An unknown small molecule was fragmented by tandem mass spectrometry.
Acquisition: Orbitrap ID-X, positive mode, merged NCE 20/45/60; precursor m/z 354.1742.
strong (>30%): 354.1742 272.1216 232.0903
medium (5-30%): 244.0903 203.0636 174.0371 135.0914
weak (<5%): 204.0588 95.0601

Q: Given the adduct [M+H]+, what is the neutral mass? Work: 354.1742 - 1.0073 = 353.1669 Da.
We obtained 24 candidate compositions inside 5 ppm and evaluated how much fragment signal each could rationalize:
C18H25ClFN3O -0.3 ppm, 92%
C19H23N5S -1.4 ppm, 100%
C13H22F3N5O3 -1.6 ppm, 100%
C14H26F2N3O3P -3.0 ppm, 88%
C16H24FN5OS -4.6 ppm, 100%
Result: C19H23N5S (-1.4 ppm, RDBE 11). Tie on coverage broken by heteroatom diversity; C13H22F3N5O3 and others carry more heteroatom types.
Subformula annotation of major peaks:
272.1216 C15H18N3S+, loss of C4H6N2
244.0903 C13H14N3S+, loss of C6H10N2
232.0903 C12H14N3S+, loss of C7H10N2
203.0636 C11H11N2S+, loss of C8H13N3
174.0371 C10H8NS+, loss of C9H16N4
135.0914 C8H11N2+, loss of C11H13N3S
95.0601 C5H7N2+, loss of C14H17N3S
Q: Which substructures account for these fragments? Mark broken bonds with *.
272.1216 *CC1CN(c2nc(C)nc3sc4c(c23)CCCC4)C1
203.0636 *c1nc(C)nc2sc3c(c12)CCCC3
135.0914 *CC(C*)Cn1cc(C)cn1
95.0601 *Cn1cc(C)cn1
All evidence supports C19H23N5S with the connectivity Cc1cnn(CC2CN(c3nc(C)nc4sc5c(c34)CCCC5)C2)c1.
